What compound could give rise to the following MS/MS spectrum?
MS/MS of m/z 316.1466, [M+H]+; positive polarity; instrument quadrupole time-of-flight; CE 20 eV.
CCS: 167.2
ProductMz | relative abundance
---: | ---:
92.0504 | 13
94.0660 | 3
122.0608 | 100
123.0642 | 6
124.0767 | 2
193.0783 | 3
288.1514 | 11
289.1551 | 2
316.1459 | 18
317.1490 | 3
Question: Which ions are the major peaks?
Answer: 288.1514 C16H19FN3O+, 193.0783 C10H10FN2O+
Question: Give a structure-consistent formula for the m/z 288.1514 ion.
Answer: C16H19FN3O+
Question: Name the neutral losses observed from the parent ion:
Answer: CO (carbon monoxide) to 288.1514
Question: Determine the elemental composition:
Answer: C17H18FN3O2
Question: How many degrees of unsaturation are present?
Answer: 10
Question: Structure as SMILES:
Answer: COc1ncccc1CN1CCNC(=O)C1c1ccccc1F
